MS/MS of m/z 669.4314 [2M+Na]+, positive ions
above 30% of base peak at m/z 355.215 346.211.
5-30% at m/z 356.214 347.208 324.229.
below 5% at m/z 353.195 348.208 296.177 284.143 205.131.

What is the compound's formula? C17H29N3O3. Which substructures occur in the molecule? lactam, alcohol, urea, piperidine. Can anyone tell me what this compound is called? 2-oxo-N-[(1r,4r)-4-hydroxycyclohexyl]-[1,4'-bipiperidine]-1'-carboxamide. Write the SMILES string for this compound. O=C(NC1CCC(O)CC1)N1CCC(N2CCCCC2=O)CC1. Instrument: Bruker timsTOF Pro 2. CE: 40 eV. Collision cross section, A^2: 254.0.
